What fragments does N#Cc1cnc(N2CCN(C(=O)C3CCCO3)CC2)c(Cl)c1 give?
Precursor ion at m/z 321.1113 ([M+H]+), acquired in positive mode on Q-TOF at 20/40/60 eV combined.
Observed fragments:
1) 71.049|100 = C4H7O+
2) 136.991|3 = C6H2ClN2+
3) 144.056|3 = C8H6N3+
4) 146.073|3
5) 147.076|2
6) 153.022|4 = C7H6ClN2+
7) 161.097|14
8) 162.100|17
9) 180.033|32 = C8H7ClN3+
10) 223.075|50 = C10H12ClN4+
11) 293.116|10 = C14H18ClN4O+
12) 321.111|98 = C15H18ClN4O2+
